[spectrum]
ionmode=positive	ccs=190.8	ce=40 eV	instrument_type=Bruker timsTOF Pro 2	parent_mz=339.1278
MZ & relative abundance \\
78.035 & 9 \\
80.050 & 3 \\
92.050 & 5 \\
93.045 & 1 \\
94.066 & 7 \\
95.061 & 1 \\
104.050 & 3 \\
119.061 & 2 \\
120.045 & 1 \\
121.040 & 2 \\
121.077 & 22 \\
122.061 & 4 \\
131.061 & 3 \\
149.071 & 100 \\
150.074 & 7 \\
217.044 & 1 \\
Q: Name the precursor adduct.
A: [M+H]+
Q: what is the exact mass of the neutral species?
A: 338.1201
Q: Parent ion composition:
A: C18H19N4OS+
Q: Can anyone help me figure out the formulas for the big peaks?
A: 149.071 C8H9N2O+; 131.061 C8H7N2+; 121.077 C7H9N2+; 104.050 C7H6N+; 92.050 C6H6N+; 80.050 C5H6N+; 78.035 C5H4N+
Q: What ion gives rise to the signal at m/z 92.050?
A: C6H6N+
Q: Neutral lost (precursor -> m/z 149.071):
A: C10H10N2S
Q: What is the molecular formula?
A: C18H18N4OS
Q: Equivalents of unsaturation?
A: 12
Q: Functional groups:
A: amide, aniline nitrogen, benzene ring, pyridine, thiazole
Q: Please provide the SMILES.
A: CN(C)c1ncccc1C(=O)Nc1ccc2nc(C3CC3)sc2c1
Q: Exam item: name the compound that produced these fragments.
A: N-(2-cyclopropyl-1,3-benzothiazol-6-yl)-2-(dimethylamino)pyridine-3-carboxamide
